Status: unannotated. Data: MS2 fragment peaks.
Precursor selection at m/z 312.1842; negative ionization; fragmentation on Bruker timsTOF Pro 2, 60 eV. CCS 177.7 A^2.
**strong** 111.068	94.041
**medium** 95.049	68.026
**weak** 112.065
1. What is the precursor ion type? [M-H]-
2. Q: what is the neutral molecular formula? C17H23N5O
3. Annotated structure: CC(NC(=O)NC(c1ccccc1)C1CCCC1)c1nc[nH]n1
